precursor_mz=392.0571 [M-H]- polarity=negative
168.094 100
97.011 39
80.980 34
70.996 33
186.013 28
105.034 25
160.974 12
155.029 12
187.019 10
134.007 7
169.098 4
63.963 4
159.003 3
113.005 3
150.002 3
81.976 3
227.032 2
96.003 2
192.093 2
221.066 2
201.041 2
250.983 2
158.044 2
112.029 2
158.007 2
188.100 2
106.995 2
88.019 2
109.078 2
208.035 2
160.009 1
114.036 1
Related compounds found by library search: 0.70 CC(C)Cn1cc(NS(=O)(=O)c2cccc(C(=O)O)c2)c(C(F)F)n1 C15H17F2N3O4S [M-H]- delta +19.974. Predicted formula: C14H17F2N3O4S2. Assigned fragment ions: 168.094 C8H11FN3-; 160.974 C5H5O2S2-; 80.980 C4HS-. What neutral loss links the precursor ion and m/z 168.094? C6H5FO4S2. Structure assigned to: 5-{[3-(difluoromethyl)-1-(2-methylpropyl)-1H-pyrazol-4-yl]sulfamoyl}-3-methylthiophene-2-carboxylic acid. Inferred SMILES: Cc1cc(S(=O)(=O)Nc2cn(CC(C)C)nc2C(F)F)sc1C(=O)O. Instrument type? Bruker timsTOF Pro 2. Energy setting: 60 eV. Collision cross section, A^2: 184.9.
